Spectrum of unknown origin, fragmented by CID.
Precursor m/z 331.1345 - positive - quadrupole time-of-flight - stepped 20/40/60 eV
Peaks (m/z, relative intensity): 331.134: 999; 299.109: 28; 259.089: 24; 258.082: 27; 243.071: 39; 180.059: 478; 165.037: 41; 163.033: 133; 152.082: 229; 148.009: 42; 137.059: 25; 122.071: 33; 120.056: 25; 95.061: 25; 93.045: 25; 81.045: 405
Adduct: [M+H]+
Precursor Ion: C15H19N6OS+
Fragments: 180.059 C8H10N3S+, 163.033 C8H7N2S+, 152.082 C7H10N3O+, 148.009 C7H4N2S+, 122.071 C6H8N3+
Formula: C15H18N6OS
Groups: methoxy; thiophene; pyrimidine
Smiles: CCc1cc2c(NCc3cnc(COC)nc3N)ncnc2s1
